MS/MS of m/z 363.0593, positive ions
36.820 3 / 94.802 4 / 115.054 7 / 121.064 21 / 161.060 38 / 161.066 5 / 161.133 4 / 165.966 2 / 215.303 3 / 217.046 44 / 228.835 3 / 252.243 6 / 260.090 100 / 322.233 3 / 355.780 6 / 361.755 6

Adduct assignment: [M+Na]+. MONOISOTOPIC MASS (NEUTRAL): 340.0693. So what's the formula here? C15H14F2N2O3S. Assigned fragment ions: 260.090 C15H12F2NO+; 217.046 C13H7F2O+. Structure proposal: NS(=O)(=O)CCNC(=O)c1ccc(-c2ccc(F)cc2)cc1F. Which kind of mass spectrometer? Bruker timsTOF Pro 2. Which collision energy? 40 eV. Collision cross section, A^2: 252.7.
